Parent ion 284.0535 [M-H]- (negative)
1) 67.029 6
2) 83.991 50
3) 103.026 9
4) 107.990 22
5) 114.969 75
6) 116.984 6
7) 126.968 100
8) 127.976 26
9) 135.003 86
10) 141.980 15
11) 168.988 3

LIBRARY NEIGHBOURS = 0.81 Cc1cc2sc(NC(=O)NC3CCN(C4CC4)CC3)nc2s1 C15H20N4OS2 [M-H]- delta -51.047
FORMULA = C11H15N3O2S2
PRECURSOR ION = C11H14N3O2S2-
SMILES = Cc1cc2sc(NC(=O)NC(C)(C)CO)nc2s1
INSTRUMENT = Bruker timsTOF Pro 2
COLLISION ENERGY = 60 eV
CCS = 179.6
